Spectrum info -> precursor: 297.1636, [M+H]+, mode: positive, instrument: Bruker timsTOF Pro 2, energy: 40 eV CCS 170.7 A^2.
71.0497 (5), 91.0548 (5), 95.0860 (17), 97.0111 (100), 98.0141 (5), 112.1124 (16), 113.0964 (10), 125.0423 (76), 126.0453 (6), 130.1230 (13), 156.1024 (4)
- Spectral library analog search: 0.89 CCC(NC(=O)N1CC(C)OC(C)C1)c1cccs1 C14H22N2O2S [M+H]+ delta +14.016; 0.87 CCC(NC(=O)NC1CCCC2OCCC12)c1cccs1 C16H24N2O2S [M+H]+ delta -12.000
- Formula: C15H24N2O2S
- Substructures: alcohol, urea, pyrrolidine, thiophene
- In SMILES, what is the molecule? CCC(NC(=O)N1CCCC1(CC)CO)c1cccs1
- Compound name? 2-ethyl-2-(hydroxymethyl)-N-[1-(thiophen-2-yl)propyl]pyrrolidine-1-carboxamide
